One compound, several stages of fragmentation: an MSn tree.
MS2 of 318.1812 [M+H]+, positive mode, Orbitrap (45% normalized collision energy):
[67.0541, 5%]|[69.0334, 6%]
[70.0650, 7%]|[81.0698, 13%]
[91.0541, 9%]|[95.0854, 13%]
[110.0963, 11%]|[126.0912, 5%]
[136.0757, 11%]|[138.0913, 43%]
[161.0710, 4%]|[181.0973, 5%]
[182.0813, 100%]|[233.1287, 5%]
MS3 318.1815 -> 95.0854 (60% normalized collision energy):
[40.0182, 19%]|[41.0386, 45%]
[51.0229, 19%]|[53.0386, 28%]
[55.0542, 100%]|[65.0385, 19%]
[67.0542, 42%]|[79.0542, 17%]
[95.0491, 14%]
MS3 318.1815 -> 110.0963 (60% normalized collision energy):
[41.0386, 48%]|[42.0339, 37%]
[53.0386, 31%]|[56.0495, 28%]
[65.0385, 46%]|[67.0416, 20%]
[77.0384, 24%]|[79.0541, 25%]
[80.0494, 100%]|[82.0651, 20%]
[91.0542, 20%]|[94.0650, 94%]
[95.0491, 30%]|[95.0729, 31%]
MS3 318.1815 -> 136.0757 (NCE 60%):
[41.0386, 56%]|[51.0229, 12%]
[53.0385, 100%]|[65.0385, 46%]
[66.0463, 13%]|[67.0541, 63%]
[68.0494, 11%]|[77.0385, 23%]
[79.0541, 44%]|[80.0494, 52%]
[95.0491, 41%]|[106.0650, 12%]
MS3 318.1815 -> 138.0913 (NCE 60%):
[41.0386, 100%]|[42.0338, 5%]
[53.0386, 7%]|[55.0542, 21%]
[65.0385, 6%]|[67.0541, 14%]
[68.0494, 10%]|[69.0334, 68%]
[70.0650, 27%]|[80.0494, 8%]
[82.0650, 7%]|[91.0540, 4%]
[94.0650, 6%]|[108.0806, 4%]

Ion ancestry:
C17H24N3O3+ -(C10H13N3O3)-> C7H11+
C17H24N3O3+ -(C10H12N2O3)-> C7H12N+
C17H24N3O3+ -(C9H14N2O2)-> C8H10NO+
C17H24N3O3+ -(C9H12N2O2)-> C8H12NO+
Write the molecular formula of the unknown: C17H23N3O3. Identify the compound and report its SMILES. O=C(c1coc(C2CCCC2)n1)N1CCC(N2CCCC2=O)C1.
